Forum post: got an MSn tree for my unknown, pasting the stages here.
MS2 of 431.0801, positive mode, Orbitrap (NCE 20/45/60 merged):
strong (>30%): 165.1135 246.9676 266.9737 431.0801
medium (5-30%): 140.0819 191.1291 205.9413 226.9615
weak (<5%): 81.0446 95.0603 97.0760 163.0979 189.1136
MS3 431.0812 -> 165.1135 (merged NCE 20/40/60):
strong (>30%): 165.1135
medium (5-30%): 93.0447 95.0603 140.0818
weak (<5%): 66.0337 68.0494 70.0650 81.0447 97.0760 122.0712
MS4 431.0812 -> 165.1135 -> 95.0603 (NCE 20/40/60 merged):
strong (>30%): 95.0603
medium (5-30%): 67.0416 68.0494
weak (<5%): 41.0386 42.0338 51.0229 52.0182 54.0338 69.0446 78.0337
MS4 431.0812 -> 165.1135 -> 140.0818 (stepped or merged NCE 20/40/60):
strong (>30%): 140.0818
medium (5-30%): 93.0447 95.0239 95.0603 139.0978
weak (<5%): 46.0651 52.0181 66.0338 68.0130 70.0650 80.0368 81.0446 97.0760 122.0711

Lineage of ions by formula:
C16H19BrF3N6+ -(C8H6BrF3N2)-> C8H13N4+
1. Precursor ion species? [M+H]+
2. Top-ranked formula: C16H18BrF3N6
3. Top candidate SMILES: CN(C)c1ccnc(N2CCN(c3ncc(Br)cc3C(F)(F)F)CC2)n1
